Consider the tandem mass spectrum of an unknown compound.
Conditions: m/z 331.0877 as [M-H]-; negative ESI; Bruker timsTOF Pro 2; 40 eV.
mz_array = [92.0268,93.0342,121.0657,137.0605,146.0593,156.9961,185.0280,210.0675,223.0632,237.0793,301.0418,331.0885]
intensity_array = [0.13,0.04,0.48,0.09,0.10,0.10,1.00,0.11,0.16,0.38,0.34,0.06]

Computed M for [M-H]-: 331.0877 + 1.0073 = 332.0950
Accurate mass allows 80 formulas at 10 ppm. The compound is C15H16N4O3S (+2.0 ppm, 10 rings plus double bonds).
Fragment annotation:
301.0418 C13H9N4O3S-, loss of C2H6
185.0280 C8H9O3S-, loss of C7H6N4
156.9961 C6H5O3S-, loss of C9H10N4
121.0657 C8H9O-, loss of C7H6N4O2S
93.0342 C6H5O-, loss of C9H10N4O2S
92.0268 C4H2N3-, loss of C11H13NO3S
Assign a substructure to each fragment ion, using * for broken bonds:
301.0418 *Oc1cccc(S(=O)(=O)Nc2[nH]nc(C3CC3)c2C#N)c1
185.0280 *S(=O)(=O)c1cccc(OCC)c1
156.9961 *Oc1cccc(S(*)(=O)=O)c1
121.0657 *c1cccc(OCC)c1
The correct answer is N-(4-cyano-3-cyclopropyl-1H-pyrazol-5-yl)-3-ethoxybenzene-1-sulfonamide, C15H16N4O3S, SMILES CCOc1cccc(S(=O)(=O)Nc2[nH]nc(C3CC3)c2C#N)c1.
